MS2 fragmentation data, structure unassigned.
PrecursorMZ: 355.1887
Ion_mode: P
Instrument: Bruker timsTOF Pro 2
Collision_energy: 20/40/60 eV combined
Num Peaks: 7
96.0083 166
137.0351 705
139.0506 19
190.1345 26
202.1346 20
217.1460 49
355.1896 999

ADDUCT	[M+H]+
FORMULA	C18H22N6O2
SMILES	COc1ncc(C(=O)N2CC(c3nc(C4CC4)n[nH]3)C(C3CC3)C2)cn1
